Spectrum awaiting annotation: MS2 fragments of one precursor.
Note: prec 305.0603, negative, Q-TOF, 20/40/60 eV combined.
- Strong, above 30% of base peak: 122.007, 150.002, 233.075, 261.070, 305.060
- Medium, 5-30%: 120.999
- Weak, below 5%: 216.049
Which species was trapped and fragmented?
[M-H]-
Losses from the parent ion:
CO2 (carbon dioxide) to 261.070
Write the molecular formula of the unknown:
C14H14N2O4S
Q: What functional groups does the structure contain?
carboxylic acid, amide, thiophene
Top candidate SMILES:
O=C(NC1(C(=O)O)CCCC1)c1ncoc1-c1cccs1
